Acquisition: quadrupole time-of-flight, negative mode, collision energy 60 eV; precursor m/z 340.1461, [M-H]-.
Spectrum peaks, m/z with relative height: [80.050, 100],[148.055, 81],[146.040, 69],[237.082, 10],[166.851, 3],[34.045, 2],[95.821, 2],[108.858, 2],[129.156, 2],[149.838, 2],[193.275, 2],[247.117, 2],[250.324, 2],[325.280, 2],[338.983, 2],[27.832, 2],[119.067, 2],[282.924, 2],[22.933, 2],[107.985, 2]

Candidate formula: C19H20FN3O2. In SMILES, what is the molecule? Cn1cccc1C1COCCN1C(=O)Cc1c[nH]c2cc(F)ccc12.
